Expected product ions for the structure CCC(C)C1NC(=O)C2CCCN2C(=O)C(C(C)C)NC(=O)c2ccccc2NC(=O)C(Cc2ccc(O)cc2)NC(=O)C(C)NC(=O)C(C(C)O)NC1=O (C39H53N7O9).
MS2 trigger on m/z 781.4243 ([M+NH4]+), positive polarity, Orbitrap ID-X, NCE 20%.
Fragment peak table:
548.308:100
764.397:86 = C39H54N7O9+
316.166:27
435.224:25
217.098:17
449.240:16
530.297:13
520.315:10
401.219:8
385.243:8
479.229:7
